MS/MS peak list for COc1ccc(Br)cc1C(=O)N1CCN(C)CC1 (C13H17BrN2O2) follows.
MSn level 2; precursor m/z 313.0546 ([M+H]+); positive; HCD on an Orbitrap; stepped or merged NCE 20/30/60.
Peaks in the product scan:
78.046 7
156.965 2
169.936 11
172.960 6
182.956 14
212.955 100
270.013 3
313.055 30
